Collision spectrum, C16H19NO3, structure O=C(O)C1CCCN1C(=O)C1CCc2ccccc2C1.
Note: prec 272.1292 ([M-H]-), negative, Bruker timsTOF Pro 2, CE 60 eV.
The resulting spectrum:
114.057 (100), 157.066 (24), 115.055 (15), 156.058 (14), 129.073 (7), 86.025 (7), 143.049 (6), 173.098 (4), 127.054 (3), 131.050 (2), 143.056 (2), 117.069 (2)
CCS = 169.1
